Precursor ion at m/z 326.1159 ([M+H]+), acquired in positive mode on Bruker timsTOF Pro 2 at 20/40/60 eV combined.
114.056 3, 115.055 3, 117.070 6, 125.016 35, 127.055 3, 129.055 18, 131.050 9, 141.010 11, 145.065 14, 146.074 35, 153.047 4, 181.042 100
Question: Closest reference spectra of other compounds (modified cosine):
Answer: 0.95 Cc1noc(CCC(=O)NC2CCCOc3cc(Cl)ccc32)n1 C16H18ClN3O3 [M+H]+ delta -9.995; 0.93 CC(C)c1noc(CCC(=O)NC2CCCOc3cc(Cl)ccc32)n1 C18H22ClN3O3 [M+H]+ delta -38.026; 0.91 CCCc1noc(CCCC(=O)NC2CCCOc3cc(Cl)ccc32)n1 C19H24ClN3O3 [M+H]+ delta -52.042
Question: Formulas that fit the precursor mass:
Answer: C16H20ClNO4 (+1.7 ppm), C14H19N3O4S (-3.1 ppm), C14H16F5NO2 (-4.6 ppm), C14H19ClF3NO2 (+9.2 ppm); 56 CHNOPSFCl formulas within 10 ppm
Question: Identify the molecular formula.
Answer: C16H20ClNO4
Question: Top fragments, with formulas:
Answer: 181.042 C10H10ClO+; 129.055 C6H9O3+; 125.016 C7H6Cl+
Question: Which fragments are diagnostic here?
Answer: 125.016 = chlorobenzyl
Question: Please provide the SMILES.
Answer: COC(=O)CC(C)C(=O)NC1CCCOc2cc(Cl)ccc21
